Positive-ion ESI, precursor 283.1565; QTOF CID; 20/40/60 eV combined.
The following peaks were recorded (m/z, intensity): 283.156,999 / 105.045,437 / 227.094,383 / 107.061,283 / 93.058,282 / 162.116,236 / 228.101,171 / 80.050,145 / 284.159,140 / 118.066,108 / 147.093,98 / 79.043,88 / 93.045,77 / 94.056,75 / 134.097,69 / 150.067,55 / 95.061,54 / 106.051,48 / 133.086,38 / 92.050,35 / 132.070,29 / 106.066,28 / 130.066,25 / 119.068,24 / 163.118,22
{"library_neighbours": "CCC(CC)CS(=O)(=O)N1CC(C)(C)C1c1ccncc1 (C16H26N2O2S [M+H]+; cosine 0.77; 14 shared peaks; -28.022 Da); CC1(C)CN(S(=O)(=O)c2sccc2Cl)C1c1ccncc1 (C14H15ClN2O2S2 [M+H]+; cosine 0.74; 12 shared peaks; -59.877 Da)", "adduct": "[M+H]+", "neutral_mass": "282.1481", "formula": "C16H18N4O", "fragments": "227.094 C12H11N4O+, 107.061 C6H7N2+, 105.045 C6H5N2+", "groups": "amide; pyridine", "smiles": "c1cc(C2N(C(=O)c3cnc(C)cn3)CC2(C)C)ccn1"}
